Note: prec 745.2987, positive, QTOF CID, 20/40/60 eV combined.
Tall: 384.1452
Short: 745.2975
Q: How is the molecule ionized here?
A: [2M+Na]+
Q: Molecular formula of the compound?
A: C17H20FN5O3
